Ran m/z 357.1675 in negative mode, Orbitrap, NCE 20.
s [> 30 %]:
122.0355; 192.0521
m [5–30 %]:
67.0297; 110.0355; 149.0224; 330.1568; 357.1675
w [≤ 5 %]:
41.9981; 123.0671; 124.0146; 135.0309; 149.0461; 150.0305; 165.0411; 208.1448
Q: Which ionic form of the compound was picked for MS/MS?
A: [M-H]-
Q: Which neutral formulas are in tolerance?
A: C17H22N6O3 (-1.6 ppm), C16H30Cl2F2N2 (-1.8 ppm), C15H31ClO7 (-2.9 ppm); 34 CHNOPSFCl formulas within 5 ppm
Q: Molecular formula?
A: C17H22N6O3
Q: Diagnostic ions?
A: 41.9981 = cyanate
Q: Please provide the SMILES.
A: n1cn2nccc2c(=O)n1CC(=O)NC1CC(=O)N(C2CCCCC2)C1
